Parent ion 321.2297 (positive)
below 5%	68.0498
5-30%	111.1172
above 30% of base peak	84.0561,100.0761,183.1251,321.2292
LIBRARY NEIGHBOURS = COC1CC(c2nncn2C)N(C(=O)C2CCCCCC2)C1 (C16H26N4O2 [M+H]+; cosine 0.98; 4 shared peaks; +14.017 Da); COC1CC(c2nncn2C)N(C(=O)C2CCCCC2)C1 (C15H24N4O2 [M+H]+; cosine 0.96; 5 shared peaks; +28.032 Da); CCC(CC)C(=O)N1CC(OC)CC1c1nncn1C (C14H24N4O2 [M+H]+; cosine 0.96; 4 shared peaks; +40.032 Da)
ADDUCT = [M+H]+
NEUTRAL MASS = 320.2212
FORMULA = C17H28N4O2
FRAGMENTS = 183.1251 C8H15N4O+, 111.1172 C8H15+, 100.0761 C5H10NO+, 84.0561 C3H6N3+, 68.0498 C4H6N+
SMILES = O(C)C1CC(c2nncn2C)N(C(=O)C2CCC(C)(C)CC2)C1
NAME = 3-[(2S,4R)-1-(4,4-dimethylcyclohexanecarbonyl)-4-methoxypyrrolidin-2-yl]-4-methyl-4H-1,2,4-triazole
INSTRUMENT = Bruker timsTOF Pro 2
COLLISION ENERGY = stepped 20/40/60 eV
